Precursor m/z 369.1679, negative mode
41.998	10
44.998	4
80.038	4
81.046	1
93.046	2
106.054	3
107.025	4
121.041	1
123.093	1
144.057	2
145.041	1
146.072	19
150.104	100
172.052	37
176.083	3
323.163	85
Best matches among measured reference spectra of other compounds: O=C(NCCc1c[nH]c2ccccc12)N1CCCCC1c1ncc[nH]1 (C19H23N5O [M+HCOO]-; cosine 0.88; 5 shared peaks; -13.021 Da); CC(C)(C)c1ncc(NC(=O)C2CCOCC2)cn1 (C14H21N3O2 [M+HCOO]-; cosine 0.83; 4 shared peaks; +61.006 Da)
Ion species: [M+HCOO]-
Exact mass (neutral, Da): 324.1699
Composition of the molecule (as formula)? C17H20N6O
Main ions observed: 323.163 C17H19N6O-, 172.052 C9H6N3O-, 150.104 C8H12N3-
Elucidated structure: Cc1cc(NC(=O)N2CCCC(c3cn[nH]c3)C2)cn2ccnc12
Instrument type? Orbitrap ID-X, MSn scans merged into one pseudo-MS2
Which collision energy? stepped or merged NCE 15/20/40/60
